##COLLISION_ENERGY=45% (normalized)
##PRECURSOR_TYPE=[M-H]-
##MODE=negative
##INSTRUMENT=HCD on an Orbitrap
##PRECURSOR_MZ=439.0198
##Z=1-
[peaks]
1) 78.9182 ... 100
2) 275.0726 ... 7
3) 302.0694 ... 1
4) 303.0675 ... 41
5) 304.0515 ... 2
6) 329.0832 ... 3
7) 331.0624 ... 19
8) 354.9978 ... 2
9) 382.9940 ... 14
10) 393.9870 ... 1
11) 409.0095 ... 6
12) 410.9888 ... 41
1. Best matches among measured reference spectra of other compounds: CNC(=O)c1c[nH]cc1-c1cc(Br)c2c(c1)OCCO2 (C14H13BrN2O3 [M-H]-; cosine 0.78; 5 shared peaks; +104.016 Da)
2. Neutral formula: C20H14BrFN4O2
3. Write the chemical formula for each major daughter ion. 410.9888 C18H9BrFN4O2-, 409.0095 C19H11BrFN4O-, 331.0624 C18H8FN4O2-, 78.9182 Br-
4. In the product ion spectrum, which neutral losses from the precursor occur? C2H4 (ethylene) to 410.9888, CH2O (formaldehyde) to 409.0095
5. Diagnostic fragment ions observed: 78.9182 = bromide
6. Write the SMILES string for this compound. Fc1ccc(-c2nc3cnc(Br)cn3c2Nc2ccc3c(c2)OCCO3)cc1
